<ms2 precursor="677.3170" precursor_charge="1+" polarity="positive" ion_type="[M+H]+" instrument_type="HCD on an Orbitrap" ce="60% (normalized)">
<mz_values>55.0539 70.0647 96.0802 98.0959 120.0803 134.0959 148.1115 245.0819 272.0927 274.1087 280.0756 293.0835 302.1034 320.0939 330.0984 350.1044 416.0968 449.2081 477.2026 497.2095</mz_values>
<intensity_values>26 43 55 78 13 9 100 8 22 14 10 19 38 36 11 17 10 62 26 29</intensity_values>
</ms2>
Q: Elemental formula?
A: C35H39F3N8O3
Q: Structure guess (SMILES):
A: c12nc(Nc3ccc(C(=O)NC4CCN(C)CC4)cc3OC(F)(F)F)ncc1CCc1c(C(=O)Nc3c(CC)cccc3CC)nn(C)c1-2
Q: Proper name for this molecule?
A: NMS-P715
